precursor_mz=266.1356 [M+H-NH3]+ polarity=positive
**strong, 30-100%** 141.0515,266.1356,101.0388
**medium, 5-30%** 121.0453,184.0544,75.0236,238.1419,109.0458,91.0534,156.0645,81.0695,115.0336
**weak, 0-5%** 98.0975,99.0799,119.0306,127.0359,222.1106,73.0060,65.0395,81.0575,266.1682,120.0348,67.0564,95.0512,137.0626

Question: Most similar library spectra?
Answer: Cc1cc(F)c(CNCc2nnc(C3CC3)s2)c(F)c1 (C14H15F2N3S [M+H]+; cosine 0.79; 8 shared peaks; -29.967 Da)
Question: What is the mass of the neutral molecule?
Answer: 282.1544
Question: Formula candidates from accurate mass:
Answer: C10H26N4OS2 (+0.2 ppm), C17H24ClF (-0.7 ppm), C15H20F2N2O (+1.8 ppm), C15H23FN2S (-6.1 ppm), C10H23FN4O2S (+8.1 ppm); 16 CHNOPSFCl formulas within 10 ppm
Question: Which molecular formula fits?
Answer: C15H20F2N2O
Question: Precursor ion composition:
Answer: C15H18F2NO+
Question: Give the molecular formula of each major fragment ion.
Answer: 238.1419 C14H18F2N+, 156.0645 C8H8F2N+, 141.0515 C8H7F2+, 121.0453 C8H6F+, 101.0388 C8H5+, 98.0975 C6H12N+, 91.0534 C7H7+, 81.0695 C6H9+
Question: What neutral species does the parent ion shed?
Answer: CO (carbon monoxide) to 238.1419
Question: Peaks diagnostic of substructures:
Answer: 91.0534 = benzyl/tropylium
Question: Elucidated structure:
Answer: NC(=O)C1CCCCC1NCCc1ccc(F)c(F)c1
Question: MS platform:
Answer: Bruker timsTOF Pro 2
Question: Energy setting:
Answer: 20/40/60 eV combined
Question: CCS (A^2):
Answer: 157.1
